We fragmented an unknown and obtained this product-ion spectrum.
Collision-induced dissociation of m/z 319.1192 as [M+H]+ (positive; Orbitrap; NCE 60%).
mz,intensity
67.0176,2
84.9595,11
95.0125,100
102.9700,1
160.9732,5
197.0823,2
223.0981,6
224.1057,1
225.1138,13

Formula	C18H14N4O2
Groups	amide, nitrile, benzene ring, furan, imidazole
Name	3-[8-(FURAN-3-CARBONYL)-5H,6H,7H,8H-IMIDAZO[1,2-A]PYRIMIDIN-2-YL]BENZONITRILE
Smiles	N#Cc1cccc(-c2cn3c(n2)N(C(=O)c2ccoc2)CCC3)c1
